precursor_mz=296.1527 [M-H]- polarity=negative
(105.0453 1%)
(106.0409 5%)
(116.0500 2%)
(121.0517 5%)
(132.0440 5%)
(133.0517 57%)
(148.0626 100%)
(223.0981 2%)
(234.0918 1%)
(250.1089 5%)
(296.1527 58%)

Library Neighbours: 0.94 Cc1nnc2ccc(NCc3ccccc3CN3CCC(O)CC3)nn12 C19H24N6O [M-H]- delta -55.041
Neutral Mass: 297.1590
Formula: C16H19N5O
Fragments: 148.0626 C6H6N5-; 133.0517 C6H5N4-; 132.0440 C8H6NO-
Groups: benzene ring
Smiles: CCOCc1ccccc1CNc1ccc2nc(C)nn2n1
Instrument: Bruker timsTOF Pro 2
Collision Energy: 20/40/60 eV combined
Ccs: 176.2
